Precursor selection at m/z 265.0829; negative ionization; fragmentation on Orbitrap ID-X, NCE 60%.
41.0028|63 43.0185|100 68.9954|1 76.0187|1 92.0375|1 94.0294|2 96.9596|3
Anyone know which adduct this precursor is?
[M-H]-
Mass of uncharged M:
266.0903
Which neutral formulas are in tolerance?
C12H14N2O5 (-0.4 ppm), C11H20FO2PS (-1.5 ppm), C12H20ClFOS (-2.1 ppm); 12 CHNOPSFCl formulas within 5 ppm
Write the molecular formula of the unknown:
C12H14N2O5
Identify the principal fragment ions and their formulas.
43.0185 C2H3O-; 41.0028 C2HO-
Structure, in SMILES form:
O(C)c1ccc(C(=O)N2CCOC(C(=O)O)C2)cn1
